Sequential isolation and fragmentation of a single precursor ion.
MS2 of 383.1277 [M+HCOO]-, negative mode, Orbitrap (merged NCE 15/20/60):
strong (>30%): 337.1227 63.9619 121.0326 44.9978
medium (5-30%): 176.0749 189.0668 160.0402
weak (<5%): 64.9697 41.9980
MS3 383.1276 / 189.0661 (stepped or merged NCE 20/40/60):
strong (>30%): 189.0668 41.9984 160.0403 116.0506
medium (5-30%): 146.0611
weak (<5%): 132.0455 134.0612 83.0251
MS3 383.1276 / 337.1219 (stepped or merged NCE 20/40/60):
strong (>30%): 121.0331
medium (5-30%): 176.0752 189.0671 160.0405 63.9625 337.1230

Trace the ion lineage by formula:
C17H23N2O6S-, minus C7H14O4S gives C10H9N2O2-
C17H23N2O6S-, minus CH2O2 gives C16H21N2O4S-
Formula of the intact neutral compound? C16H22N2O4S. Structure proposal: C1(S(=O)(=O)CC(C)C)CN(C(=O)CNC(=O)c2ccccc2)C1.
